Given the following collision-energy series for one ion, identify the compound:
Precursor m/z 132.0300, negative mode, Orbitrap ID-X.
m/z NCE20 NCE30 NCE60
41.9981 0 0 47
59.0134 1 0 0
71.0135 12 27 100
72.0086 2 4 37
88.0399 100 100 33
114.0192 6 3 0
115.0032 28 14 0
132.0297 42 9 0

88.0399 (C3H6NO2-) rules the low-energy spectrum, and 71.0135 (C3H3O2-) rules the high-energy one.
{"adduct": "[M-H]-", "fragments": "115.0032 C4H3O4-; 88.0399 C3H6NO2-; 72.0086 C2H2NO2-; 71.0135 C3H3O2-", "formula": "C4H7NO4", "np_class": "Amino acids and Peptides > Small peptides > Aminoacids", "smiles": "O=C(O)CC(N)C(=O)O"}
